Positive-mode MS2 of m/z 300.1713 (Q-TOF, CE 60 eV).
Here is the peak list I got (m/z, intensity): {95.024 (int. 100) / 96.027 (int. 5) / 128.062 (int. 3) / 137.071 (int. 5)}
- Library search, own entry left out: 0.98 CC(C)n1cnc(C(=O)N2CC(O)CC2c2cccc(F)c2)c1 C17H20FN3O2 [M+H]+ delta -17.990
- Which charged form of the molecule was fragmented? [M+H]+
- Neutral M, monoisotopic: 299.1634
- Candidate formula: C17H21N3O2
- Which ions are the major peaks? 137.071 C7H9N2O+; 128.062 C10H8+; 95.024 C4H3N2O+
- In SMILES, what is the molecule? CCCn1cc(C(=O)N2CCc3ccccc3C2CO)cn1
